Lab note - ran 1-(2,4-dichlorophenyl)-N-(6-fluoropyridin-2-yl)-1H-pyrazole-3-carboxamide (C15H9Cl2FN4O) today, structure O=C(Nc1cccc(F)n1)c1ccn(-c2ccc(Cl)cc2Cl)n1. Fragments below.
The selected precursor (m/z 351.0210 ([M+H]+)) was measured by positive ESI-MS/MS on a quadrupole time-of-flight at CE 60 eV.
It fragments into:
176.015  1000 / 238.979  164 <C10H5Cl2N2O+> / 96.025  129 <C5H3FN+> / 144.962  105 / 149.004  103 / 147.996  77 / 114.035  75 / 141.046  65 <C6H6FN2O+> / 183.972  59 / 108.985  59 / 175.007  50 / 140.038  42
Collision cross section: 178.3
